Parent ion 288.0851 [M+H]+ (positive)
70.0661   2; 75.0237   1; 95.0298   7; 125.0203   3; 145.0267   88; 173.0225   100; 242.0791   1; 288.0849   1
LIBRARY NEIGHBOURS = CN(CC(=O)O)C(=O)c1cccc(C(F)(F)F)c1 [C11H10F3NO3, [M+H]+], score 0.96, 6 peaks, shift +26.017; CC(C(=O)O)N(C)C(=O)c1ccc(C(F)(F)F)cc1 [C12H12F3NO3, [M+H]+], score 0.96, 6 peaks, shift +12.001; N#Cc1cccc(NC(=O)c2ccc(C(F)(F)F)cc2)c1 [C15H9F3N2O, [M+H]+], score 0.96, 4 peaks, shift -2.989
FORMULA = C13H12F3NO3
FRAGMENTS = 173.0225 C10H5O3+, 145.0267 C7H4F3+, 125.0203 C7H3F2+
RDBE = 7
SMILES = C=CCN(CC(=O)O)C(=O)c1cccc(C(F)(F)F)c1
INSTRUMENT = Bruker timsTOF Pro 2
COLLISION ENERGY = stepped 20/40/60 eV
